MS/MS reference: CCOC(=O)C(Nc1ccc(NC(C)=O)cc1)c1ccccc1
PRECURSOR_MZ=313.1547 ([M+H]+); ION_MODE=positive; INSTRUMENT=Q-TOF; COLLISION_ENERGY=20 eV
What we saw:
       mz         I
-------------------
  108.069        14
  135.045         3
  135.081         2
  150.080       100
  163.076         6
  180.082        14
  197.108         2
  225.103         9
  239.119        67
  267.114         3
Ion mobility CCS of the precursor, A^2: 179.2
